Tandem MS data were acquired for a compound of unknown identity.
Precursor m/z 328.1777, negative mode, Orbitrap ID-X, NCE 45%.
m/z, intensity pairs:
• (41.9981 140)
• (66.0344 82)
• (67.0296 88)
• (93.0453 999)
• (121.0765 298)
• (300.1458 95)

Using [M-H]-, the arithmetic 328.1777 + 1.0073 gives 329.1850 Da for M.
Against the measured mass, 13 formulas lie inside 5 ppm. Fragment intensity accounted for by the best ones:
C17H23N5O2 -0.6 ppm, 100%
C12H24ClN9 +2.0 ppm, 92%
C12H23F4N5O +3.4 ppm, 24%
C14H24FN5O3 -4.1 ppm, 94%
Discriminating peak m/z 300.1458: C17H23N5O2 explains as C15H18N5O2-; C14H24FN5O3 has no candidate.
Formula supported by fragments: C17H23N5O2, -0.6 ppm, RDBE 9.
Explained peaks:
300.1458 C15H18N5O2-, loss of ethylene (C2H4)
121.0765 C7H9N2-, loss of C10H13N3O2
93.0453 C5H5N2-, loss of C12H17N3O2
67.0296 C3H3N2-, loss of C14H19N3O2
66.0344 C4H4N-, loss of C13H18N4O2
41.9981 CNO-, loss of C16H22N4O; cyanate
The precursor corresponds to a C17H23N5O2 species with structure C1C(Cn2cccn2)CC(O)C1NC(=O)c1[nH]ncc1C1CCC1.
